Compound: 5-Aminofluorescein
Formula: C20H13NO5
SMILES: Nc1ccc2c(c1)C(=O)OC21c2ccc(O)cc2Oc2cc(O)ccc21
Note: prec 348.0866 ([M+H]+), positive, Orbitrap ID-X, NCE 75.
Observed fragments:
# m/z,intensità,assegnazione
65.038,28,C5H5+
92.049,40,C6H6N+
202.078,48,
203.085,21,
217.089,24,
218.096,25,
230.096,29,
231.080,37,
233.084,21,
237.055,20,
246.092,54,
248.107,26,
258.067,30,C18H10O2+
259.075,21,C18H11O2+
273.079,23,C18H11NO2+
274.087,44,C18H12NO2+
286.087,39,C19H12NO2+
287.071,40,C19H11O3+
302.082,100,C19H12NO3+
304.097,54,C19H14NO3+
